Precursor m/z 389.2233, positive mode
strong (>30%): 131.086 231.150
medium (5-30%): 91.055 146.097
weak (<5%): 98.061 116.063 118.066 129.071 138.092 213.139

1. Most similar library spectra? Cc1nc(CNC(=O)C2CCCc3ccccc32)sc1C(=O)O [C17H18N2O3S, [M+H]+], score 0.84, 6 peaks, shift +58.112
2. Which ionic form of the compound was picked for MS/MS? [M+H]+
3. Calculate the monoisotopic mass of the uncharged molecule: 388.2151
4. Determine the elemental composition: C25H28N2O2
5. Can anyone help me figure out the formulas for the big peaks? 231.150 C14H19N2O+, 146.097 C10H12N+, 138.092 C8H12NO+, 131.086 C10H11+, 118.066 C8H8N+, 98.061 C5H8NO+, 91.055 C7H7+
6. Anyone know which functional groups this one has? amide, lactam, benzene ring
7. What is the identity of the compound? 1-{2-[1-(1-methyl-2,3-dihydro-1H-indene-1-carbonyl)-2,3-dihydro-1H-indol-3-yl]ethyl}pyrrolidin-2-one
8. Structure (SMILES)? c1ccc2c(c1)C(CCN1CCCC1=O)CN2C(=O)C1(C)CCc2ccccc21
9. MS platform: Bruker timsTOF Pro 2
10. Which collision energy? 40 eV
11. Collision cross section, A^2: 187.0
